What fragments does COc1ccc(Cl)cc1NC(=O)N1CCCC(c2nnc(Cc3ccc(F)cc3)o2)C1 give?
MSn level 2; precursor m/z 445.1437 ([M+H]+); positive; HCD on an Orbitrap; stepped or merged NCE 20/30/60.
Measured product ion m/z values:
42.0336; 3% <C2H4N+>
53.0383; 5% <C4H5+>
67.0538; 16% <C5H7+>
94.0646; 15% <C6H8N+>
109.0443; 27% <C7H6F+>
134.0396; 3%
153.0653; 6%
177.0454; 6% <C9H6FN2O+>
195.0560; 5%
233.1081; 3% <C13H14FN2O+>
245.1082; 2% <C14H14FN2O+>
288.1143; 100% <C15H15FN3O2+>
445.1434; 6% <C22H23ClFN4O3+>
